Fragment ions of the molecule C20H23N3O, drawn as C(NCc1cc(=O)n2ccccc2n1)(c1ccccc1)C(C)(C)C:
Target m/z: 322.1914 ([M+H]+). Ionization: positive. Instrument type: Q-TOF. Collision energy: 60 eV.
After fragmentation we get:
91.055 / 100 <C7H7+>, 105.070 / 61 <C8H9+>, 147.056 / 27 <C8H7N2O+>, 131.061 / 18 <C8H7N2+>, 103.055 / 11 <C8H7+>, 77.039 / 9 <C6H5+>, 79.055 / 9 <C6H7+>, 159.056 / 6 <C9H7N2O+>
CCS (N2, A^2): 178.7
